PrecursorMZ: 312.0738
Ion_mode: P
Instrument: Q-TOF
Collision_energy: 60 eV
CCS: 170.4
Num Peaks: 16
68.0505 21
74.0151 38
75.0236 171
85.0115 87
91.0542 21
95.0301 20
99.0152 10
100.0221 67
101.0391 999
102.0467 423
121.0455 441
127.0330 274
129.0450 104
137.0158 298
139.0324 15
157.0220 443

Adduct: [M+H]+
Formula: C14H15ClFN3S
Smiles: C(NC(C)c1c(F)cccc1Cl)c1nnc(C2CC2)s1
